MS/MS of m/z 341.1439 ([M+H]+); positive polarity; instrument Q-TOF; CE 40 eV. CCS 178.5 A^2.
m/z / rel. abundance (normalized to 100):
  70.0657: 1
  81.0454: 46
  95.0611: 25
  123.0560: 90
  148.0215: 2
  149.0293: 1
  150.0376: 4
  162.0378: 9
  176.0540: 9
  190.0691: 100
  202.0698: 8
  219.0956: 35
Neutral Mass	340.1358
Precursor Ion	C18H21N4OS+
Fragments	219.0956 C12H15N2S+, 190.0691 C11H12NS+, 123.0560 C6H7N2O+, 95.0611 C5H7N2+, 81.0454 C4H5N2+
Formula	C18H20N4OS
Rdbe	11
Groups	amide, benzene ring, piperidine, imidazole, thiazole
Smiles	O=C(CCc1c[nH]cn1)N1CCCC(c2nc3ccccc3s2)C1
Name	1-[3-(1,3-benzothiazol-2-yl)piperidin-1-yl]-3-(1H-imidazol-4-yl)propan-1-one
